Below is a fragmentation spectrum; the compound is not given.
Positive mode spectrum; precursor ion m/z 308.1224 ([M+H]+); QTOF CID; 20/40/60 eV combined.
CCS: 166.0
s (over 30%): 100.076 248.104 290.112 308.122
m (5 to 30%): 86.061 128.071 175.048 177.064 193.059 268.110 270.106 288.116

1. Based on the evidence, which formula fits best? C12H16F3N3O3
2. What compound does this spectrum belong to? 2-[4-(2-hydroxyethyl)-3-(trifluoromethyl)-1H-pyrazol-1-yl]-1-(morpholin-4-yl)ethan-1-one
3. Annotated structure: O=C(Cn1cc(CCO)c(C(F)(F)F)n1)N1CCOCC1
